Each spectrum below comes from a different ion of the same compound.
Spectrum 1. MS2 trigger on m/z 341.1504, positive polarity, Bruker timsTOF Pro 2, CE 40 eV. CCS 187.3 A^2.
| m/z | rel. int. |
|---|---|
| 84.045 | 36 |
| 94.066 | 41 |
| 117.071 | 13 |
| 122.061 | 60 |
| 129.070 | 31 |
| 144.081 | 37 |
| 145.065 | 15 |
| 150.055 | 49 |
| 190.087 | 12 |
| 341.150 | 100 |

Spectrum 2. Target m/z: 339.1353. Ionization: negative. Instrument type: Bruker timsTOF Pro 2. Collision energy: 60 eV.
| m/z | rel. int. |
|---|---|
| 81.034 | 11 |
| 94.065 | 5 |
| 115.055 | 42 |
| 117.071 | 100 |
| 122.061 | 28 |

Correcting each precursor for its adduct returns 340.1431 from 341.1504 as [M+H]+; 340.1426 from 339.1353 as [M-H]-.
- What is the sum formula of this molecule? C19H20N2O4
- Assign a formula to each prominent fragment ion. from the [M-H]- precursor, 122.061 C7H8NO-, 117.071 C9H9-, 115.055 C9H7-, 94.065 C6H8N-, 81.034 C5H5O-
- Assigned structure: Cc1nc(C2CC2)oc1C(=O)N1CC(C(=O)O)C(c2ccccc2)C1
- Name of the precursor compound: (3S,4R)-1-(2-cyclopropyl-4-methyl-1,3-oxazole-5-carbonyl)-4-phenylpyrrolidine-3-carboxylic acid
